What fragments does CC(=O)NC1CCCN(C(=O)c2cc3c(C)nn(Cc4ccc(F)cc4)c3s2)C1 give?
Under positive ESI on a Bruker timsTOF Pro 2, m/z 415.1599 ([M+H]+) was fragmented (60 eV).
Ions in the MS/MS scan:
165.013 24
109.046 999 C7H6F+
84.081 33 C5H10N+
83.029 77
CCS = 202.2
